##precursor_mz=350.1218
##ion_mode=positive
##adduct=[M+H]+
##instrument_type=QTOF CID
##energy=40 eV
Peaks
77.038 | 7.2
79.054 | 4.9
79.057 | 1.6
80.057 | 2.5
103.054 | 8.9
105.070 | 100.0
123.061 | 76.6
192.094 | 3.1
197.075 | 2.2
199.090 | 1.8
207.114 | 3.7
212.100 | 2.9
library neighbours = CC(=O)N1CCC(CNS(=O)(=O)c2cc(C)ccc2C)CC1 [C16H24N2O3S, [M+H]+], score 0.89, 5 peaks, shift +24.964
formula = C18H20FNO3S
fragments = 123.061 C8H8F+; 105.070 C8H9+; 103.054 C8H7+; 79.054 C6H7+; 77.038 C6H5+
diagnostic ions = 77.038 = phenyl
groups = amide; sulfone; benzene ring; aryl fluoride
smiles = Cc1cccc(CS(=O)(=O)CC(=O)NCc2ccc(C)c(F)c2)c1
